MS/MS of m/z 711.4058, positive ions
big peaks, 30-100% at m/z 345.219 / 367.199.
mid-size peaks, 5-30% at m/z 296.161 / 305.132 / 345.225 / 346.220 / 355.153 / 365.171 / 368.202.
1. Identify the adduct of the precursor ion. [2M+Na]+
2. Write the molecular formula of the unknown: C20H28N2O3
3. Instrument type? Bruker timsTOF Pro 2
4. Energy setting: 20 eV
5. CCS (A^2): 249.0
